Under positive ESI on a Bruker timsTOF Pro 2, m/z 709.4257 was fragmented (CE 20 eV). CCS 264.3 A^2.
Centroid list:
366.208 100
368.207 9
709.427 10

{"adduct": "[2M+Na]+", "neutral_mass": "343.2181", "formula": "C18H33NO3S"}
